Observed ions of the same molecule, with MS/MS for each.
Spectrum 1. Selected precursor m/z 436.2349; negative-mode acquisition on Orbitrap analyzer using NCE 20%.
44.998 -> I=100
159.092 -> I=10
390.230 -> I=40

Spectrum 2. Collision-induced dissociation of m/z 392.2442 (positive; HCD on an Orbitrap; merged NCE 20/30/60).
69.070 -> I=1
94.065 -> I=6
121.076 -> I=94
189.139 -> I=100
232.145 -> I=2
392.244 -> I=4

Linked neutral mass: 391.2367 from 436.2349 as [M+HCOO]-; 391.2369 from 392.2442 as [M+H]+
{"formula": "C23H29N5O", "fragments": "from the [M+HCOO]- precursor, 390.230 C23H28N5O-, 159.092 C10H11N2-", "smiles": "CC(C)(C#N)c1ccc(NC(=O)NC2CCCc3cn(C4CCCC4)nc32)cc1"}
